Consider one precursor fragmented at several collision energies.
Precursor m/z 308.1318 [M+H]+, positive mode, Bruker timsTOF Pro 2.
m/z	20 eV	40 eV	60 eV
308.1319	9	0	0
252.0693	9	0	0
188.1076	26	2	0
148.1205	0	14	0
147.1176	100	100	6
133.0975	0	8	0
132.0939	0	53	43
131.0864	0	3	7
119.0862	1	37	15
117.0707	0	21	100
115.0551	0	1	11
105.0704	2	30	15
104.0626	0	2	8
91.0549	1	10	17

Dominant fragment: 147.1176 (C11H15+) at low energy, 117.0707 (C9H9+) at high energy.
formula: C16H21NO3S
smiles: Cc1cc(CS(=O)(=O)Cc2ccc(C(C)(C)C)cc2)on1
